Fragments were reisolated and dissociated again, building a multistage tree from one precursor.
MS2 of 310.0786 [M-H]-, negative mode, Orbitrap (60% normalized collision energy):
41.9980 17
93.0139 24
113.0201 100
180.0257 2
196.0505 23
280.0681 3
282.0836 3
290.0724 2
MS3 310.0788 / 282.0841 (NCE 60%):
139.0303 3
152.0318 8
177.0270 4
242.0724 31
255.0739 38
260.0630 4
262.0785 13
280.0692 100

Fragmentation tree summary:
C17H10F2N3O-, minus CO gives C16H10F2N3-
FORMULA: C17H11F2N3O
SMILES: O=C(Nc1cnc(-c2ccccc2)nc1)c1ccc(F)c(F)c1
